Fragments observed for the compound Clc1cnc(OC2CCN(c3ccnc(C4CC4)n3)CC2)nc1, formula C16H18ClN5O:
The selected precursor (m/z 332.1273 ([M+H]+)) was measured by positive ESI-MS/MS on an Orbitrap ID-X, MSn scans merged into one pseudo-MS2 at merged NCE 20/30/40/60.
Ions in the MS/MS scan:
54.0338 12
65.0385 3
68.0494 3
81.0446 9
92.0494 5
119.0603 33
148.0868 83
174.1026 6
202.1339 100
332.1269 48
